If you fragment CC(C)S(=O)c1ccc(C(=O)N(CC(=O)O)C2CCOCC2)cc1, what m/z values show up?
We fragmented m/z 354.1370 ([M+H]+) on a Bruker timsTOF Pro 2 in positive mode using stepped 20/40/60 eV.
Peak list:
|mass/charge|I(rel)|label|
|-----|-----|-----|
|83.049|6|C5H7O+|
|97.011|7|C5H5S+|
|122.990|7|C6H3OS+|
|125.006|9|C6H5OS+|
|137.006|4|C7H5OS+|
|153.001|100|C7H5O2S+|
|154.998|6||
|195.048|6|C10H11O2S+|
Collision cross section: 187.9
